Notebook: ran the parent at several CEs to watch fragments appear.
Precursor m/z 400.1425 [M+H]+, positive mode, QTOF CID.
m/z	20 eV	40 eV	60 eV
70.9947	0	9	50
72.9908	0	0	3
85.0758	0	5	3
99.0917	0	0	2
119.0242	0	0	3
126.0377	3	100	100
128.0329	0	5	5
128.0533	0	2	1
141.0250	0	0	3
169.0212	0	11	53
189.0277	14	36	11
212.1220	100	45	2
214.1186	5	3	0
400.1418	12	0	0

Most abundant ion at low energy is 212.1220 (C10H18N3S+); at high energy it is 126.0377 (C6H8NS+).
Question: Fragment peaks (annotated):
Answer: 212.1220 C10H18N3S+, 189.0277 C7H4F3N2O+, 169.0212 C7H3F2N2O+, 126.0377 C6H8NS+
Question: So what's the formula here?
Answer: C17H20F3N5OS
Question: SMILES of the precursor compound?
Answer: CCc1nc(CN2CCN(C(=O)Nc3ccc(C(F)(F)F)nc3)CC2)cs1
